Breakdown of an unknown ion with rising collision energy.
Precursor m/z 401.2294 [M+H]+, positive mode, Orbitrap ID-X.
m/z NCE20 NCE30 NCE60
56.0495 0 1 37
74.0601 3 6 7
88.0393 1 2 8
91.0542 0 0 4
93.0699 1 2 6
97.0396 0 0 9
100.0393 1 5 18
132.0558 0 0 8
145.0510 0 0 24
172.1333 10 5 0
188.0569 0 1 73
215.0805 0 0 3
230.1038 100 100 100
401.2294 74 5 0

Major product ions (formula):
230.1038 C11H12N5O+, 188.0569 C8H6N5O+, 145.0510 C7H5N4+, 100.0393 C4H6NO2+, 56.0495 C3H6N+
Molecular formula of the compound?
C20H28N6O3
In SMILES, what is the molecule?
CC(C)c1cc(NC(=O)N2CCOC3(CCOCC3)CC2)n(-c2ncccn2)n1
